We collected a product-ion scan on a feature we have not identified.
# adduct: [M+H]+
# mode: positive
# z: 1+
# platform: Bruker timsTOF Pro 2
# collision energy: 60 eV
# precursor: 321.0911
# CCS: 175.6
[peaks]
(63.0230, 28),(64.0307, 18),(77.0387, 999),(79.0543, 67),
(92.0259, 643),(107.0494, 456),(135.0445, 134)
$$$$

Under [M+H]+, neutral M equals 321.0911 - 1.0073 = 320.0838 Da.
Filtering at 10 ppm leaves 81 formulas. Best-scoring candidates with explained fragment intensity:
C23H12O2 +0.3 ppm, 100%
C15H13F5O2 +0.8 ppm, 100%
C16H12N6S -1.8 ppm, 100%
C15H16N2O4S +2.3 ppm, 100%
Tie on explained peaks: C15H16N2O4S vs C23H12O2. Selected C15H16N2O4S at +2.3 ppm, RDBE 9.
Formulas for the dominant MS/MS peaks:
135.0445 C8H7O2+, loss of C7H10N2O2S; methylenedioxybenzyl or methoxybenzoyl
107.0494 C7H7O+, loss of C8H10N2O3S
92.0259 C6H4O+, loss of C9H13N2O3S
79.0543 C6H7+, loss of C9H10N2O4S
77.0387 C6H5+, loss of C9H12N2O4S; phenyl
Fragment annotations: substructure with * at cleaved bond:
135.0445 *C(=O)c1cccc(OC)c1
107.0494 *c1cccc(OC)c1
92.0259 *Oc1cccc(*)c1
79.0543 *c1cccc(*)c1
Spectrum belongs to methyl 4-ethyl-2-(3-methoxybenzamido)-1,3-thiazole-5-carboxylate (C15H16N2O4S); structure given as CCc1nc(NC(=O)c2cccc(OC)c2)sc1C(=O)OC.
